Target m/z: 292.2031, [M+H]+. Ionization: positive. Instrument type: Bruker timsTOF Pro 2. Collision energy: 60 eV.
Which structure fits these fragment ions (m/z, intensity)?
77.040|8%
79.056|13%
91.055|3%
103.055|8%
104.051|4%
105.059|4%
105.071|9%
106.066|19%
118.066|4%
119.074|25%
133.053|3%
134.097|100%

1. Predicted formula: C16H25N3O2
2. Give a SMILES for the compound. C(C)c1cccc(NC(=O)CN(CC)CC(=O)NCC)c1
